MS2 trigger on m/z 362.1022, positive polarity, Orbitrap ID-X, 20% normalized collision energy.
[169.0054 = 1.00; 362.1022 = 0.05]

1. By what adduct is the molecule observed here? [M+H]+
2. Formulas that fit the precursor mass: C13H19N3O7S (+1.5 ppm), C12H17F2N7S2 (-1.6 ppm), C16H16ClN5O3 (+2.1 ppm), C16H24ClNO2S2 (+3.4 ppm); 54 CHNOPSFCl formulas within 5 ppm
3. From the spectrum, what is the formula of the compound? C16H16ClN5O3
4. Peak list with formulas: 169.0054 C8H6ClO2+
5. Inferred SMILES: COc1ccc(Cl)cc1C(=O)Nc1nnc(-c2ccnn2C(C)C)o1
